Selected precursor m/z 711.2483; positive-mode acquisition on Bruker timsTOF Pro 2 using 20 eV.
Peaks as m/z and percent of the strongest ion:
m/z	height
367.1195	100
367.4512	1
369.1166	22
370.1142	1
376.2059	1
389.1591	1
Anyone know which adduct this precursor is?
[2M+Na]+
Write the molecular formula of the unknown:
C19H21ClN2O2
Index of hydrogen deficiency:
10
